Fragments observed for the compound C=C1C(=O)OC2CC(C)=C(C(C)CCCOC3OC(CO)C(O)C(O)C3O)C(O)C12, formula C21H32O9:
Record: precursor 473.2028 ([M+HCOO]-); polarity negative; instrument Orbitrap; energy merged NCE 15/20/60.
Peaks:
44.9977 48 CHO2-
55.0186 6 C3H3O-
57.0341 2 C3H5O-
59.0135 36 C2H3O2-
71.0134 15 C3H3O2-
73.0291 5 C3H5O2-
83.0135 5 C4H3O2-
85.0292 9 C4H5O2-
89.0237 2 C3H5O3-
101.0239 8 C4H5O3-
113.0239 3 C5H5O3-
247.1323 5 C15H19O3-
383.2044 3 C20H31O7-
409.1845 96 C21H29O8-
427.1952 100 C21H31O9-
473.2006 20
